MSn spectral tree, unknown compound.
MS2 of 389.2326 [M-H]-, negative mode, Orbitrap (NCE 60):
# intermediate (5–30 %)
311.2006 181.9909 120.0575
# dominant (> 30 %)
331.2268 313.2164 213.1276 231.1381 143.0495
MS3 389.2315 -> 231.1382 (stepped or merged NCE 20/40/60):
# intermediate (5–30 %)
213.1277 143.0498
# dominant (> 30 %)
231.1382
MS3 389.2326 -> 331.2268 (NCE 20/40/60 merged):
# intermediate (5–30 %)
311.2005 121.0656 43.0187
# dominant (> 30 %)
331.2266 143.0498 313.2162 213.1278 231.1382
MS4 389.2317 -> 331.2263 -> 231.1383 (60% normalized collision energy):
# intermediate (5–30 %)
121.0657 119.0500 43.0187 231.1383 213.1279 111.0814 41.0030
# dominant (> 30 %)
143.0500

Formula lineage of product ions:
C23H33O5- -(C8H14O3)-> C15H19O2-
C23H33O5- -(C2H2O2)-> C21H31O3- -(C6H12O)-> C15H19O2-
FORMULA	C23H34O5
CLASS	Phenoxyacetic acid derivatives
NAME	Treprostinil
SMILES	CCCCCC(O)CCC1C(O)CC2Cc3c(cccc3OCC(=O)O)CC21
